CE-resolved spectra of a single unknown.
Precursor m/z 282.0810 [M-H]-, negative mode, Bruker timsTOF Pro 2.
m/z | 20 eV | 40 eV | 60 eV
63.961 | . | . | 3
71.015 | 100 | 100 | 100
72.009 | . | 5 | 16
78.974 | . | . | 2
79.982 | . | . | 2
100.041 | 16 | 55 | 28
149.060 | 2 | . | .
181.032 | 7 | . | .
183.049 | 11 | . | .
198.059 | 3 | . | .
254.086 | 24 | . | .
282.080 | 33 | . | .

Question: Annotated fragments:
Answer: 254.086 C12H16NO3S-; 183.049 C9H11O2S-; 100.041 C4H6NO2-; 72.009 C2H2NO2-; 71.015 C3H3O2-
Question: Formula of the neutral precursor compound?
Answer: C13H17NO4S
Question: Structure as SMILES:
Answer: c1(CS(=O)(=O)N2CCC2C(=O)O)c(C)cccc1C
